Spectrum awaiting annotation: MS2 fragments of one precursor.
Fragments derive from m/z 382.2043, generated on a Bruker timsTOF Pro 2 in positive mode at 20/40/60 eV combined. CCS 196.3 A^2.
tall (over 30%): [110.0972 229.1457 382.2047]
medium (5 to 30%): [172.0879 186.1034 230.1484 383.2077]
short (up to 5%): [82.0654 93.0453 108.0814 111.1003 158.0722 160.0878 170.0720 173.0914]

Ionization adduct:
[M+H]+
Composition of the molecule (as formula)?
C21H24FN5O
What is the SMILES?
Cc1ccc(NC(=O)C(C)N2CCC(c3nnc4ccccn34)CC2)cc1F
